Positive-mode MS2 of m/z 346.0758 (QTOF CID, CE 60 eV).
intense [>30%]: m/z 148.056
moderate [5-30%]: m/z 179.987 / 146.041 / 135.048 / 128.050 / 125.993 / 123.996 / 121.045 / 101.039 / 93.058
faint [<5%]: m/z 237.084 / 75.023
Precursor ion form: [M+H]+
Which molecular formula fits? C17H13ClFN3O2
Best-matching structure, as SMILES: NC(=O)c1cc(NC(=O)Cc2c[nH]c3cc(F)ccc23)ccc1Cl
